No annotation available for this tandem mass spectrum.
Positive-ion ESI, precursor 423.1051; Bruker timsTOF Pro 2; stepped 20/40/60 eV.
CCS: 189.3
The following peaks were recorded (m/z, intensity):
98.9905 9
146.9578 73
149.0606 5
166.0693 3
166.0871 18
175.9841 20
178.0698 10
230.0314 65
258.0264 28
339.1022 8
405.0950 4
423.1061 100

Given [M+H]+, one obtains M = 423.1051 - 1.0073 = 422.0978 Da.
formula_candidates=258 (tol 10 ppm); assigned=C19H22N2O5S2; error=+1.9 ppm; rdbe=10
How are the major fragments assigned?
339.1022 C15H19N2O5S+, loss of C4H4S
258.0264 C10H12NO3S2+, loss of C9H11NO2
230.0314 C9H12NO2S2+, loss of C10H11NO3
175.9841 C5H6NO2S2+, loss of C14H17NO3
166.0871 C9H12NO2+, loss of C10H11NO3S2
149.0606 C9H9O2+, loss of C10H14N2O3S2
146.9578 C4H3O2S2+, loss of C15H20N2O3
Bond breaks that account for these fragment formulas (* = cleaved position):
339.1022 *S(=O)(=O)N1CCCC(C(=O)NCC2COc3ccccc3O2)C1
258.0264 *C(=O)C1CCCN(S(=O)(=O)c2cccs2)C1
230.0314 *C1CCCN(S(=O)(=O)c2cccs2)C1
166.0871 *NCC1COc2ccccc2O1
What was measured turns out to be O=C(NCC1COc2ccccc2O1)C1CCCN(S(=O)(=O)c2cccs2)C1, i.e. C19H22N2O5S2.
